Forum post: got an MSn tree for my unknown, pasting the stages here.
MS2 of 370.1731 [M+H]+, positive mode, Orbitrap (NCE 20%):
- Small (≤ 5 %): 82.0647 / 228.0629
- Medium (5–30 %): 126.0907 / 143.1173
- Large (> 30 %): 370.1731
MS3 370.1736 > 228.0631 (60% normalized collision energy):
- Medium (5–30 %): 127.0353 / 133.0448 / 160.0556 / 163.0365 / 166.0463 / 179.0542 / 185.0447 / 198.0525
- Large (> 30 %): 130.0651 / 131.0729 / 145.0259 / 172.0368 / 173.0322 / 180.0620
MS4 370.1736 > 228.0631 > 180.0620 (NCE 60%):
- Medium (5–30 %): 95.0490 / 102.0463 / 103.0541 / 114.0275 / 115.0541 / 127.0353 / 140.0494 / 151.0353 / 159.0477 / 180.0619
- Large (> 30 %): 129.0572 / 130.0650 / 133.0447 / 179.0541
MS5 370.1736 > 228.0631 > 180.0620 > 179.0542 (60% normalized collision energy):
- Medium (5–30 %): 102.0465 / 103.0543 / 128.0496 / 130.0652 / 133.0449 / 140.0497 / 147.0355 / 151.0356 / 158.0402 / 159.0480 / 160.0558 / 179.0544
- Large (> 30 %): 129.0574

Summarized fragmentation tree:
C18H23F3N3O2+ -(C7H14N2O)-> C11H9F3NO+ -(CHFO)-> C10H8F2N+ -(H)-> C10H7F2N+
Molecular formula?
C18H22F3N3O2
Output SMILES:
O=C(CCC1CCNC1)NC1CC(=O)N(c2cccc(C(F)(F)F)c2)C1
